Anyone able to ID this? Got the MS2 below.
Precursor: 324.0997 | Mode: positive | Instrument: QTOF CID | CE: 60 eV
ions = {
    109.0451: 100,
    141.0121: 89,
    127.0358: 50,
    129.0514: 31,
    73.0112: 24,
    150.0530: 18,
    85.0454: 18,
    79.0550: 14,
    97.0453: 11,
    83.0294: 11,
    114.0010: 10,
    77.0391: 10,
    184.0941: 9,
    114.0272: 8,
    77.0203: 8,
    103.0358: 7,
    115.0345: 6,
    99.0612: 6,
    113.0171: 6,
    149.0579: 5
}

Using [M+H]+, the arithmetic 324.0997 - 1.0073 gives 323.0924 Da for M.
Candidates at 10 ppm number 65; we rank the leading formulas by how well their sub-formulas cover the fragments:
C13H20F2NO2PS +1.2 ppm, 100%
C12H16F3N3O2S +2.8 ppm, 100%
C12H19F2N3OS2 -4.1 ppm, 100%
C15H15F2N3OS +6.3 ppm, 96%
C12H11F2N7O2 -5.6 ppm, 95%
The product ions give C12H16F3N3O2S and C12H19F2N3OS2 the same support; formula: C12H16F3N3O2S (+2.8 ppm, RDBE 5).
Sub-formulas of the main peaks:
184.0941 C7H13F3NO+, loss of C5H4N2OS
150.0530 C6H7F3N+, loss of C6H10N2O2S
141.0121 C5H5N2OS+, loss of C7H12F3NO
129.0514 C7H7F2+, loss of C5H10FN3O2S
115.0345 C6H5F2+, loss of C6H12FN3O2S
103.0358 C5H5F2+, loss of C7H12FN3O2S
77.0203 C3H3F2+, loss of C9H14FN3O2S
Portions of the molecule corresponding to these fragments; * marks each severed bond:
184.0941 *N1CCC(C(O)C(F)(F)F)CC1
141.0121 *C(=O)Nc1ncc(C)s1
Match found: C12H16F3N3O2S / Cc1cnc(NC(=O)N2CCC(C(O)C(F)(F)F)CC2)s1
